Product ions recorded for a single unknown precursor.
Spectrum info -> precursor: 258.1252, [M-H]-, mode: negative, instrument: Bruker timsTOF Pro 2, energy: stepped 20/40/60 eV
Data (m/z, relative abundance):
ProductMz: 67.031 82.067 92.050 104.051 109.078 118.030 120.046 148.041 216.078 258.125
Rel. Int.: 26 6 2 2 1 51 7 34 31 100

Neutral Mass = 259.1321
Precursor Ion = C14H16N3O2-
Fragments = 216.078 C11H10N3O2-, 148.041 C8H6NO2-, 120.046 C7H6NO-, 118.030 C7H4NO-, 67.031 C3H3N2-
Neutral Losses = C3H6 (propene) to 216.078
Formula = C14H17N3O2
Rdbe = 8
Groups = amide, alcohol, benzene ring, pyrazole
Smiles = CC(C)n1nccc1C(=O)Nc1ccc(CO)cc1
Name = N-[4-(hydroxymethyl)phenyl]-1-(propan-2-yl)-1H-pyrazole-5-carboxamide
